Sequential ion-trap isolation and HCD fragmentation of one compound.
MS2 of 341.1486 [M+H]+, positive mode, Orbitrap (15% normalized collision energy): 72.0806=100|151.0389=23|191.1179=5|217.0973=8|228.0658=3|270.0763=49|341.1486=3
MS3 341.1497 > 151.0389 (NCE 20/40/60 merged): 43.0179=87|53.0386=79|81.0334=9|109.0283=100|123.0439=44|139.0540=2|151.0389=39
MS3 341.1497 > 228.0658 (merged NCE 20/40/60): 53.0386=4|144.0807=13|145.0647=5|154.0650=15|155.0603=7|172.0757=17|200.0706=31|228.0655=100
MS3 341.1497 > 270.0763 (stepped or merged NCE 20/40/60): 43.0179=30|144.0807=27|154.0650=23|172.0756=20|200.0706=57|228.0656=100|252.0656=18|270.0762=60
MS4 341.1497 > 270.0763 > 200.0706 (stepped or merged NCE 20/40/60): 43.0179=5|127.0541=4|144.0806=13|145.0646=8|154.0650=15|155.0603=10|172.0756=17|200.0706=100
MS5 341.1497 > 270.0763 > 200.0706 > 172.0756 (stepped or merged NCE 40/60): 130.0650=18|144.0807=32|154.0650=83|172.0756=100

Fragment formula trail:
C19H21N2O4+ -(C11H14N2O)-> C8H7O3+
C19H21N2O4+ -(C6H11NO)-> C13H10NO3+
C19H21N2O4+ -(C4H9N)-> C15H12NO4+ -(C3H2O2)-> C12H10NO2+ -(CO)-> C11H10NO+
1. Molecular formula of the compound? C19H20N2O4
2. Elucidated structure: Cc1cc(=O)oc(C)c1C(=O)Nc1ccccc1C(=O)N1CCCC1
